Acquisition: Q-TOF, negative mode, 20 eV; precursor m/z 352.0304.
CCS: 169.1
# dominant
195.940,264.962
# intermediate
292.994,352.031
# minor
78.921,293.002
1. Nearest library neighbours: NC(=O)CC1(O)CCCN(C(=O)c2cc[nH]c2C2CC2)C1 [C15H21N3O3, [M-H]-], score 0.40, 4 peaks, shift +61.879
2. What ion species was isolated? [M-H]-
3. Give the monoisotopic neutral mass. 353.0375
4. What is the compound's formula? C14H16BrN3O3
5. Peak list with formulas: 292.994 C12H10BrN2O2-; 264.962 C10H6BrN2O2-; 195.940 C7H3BrNO-
6. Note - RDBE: 8
7. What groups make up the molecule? amide; alcohol; benzene ring; piperidine; aryl bromide
8. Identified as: 2-[1-(5-bromo-1,2-benzoxazol-3-yl)-3-hydroxypiperidin-3-yl]acetamide
9. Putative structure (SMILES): NC(=O)CC1(O)CCCN(c2noc3ccc(Br)cc23)C1
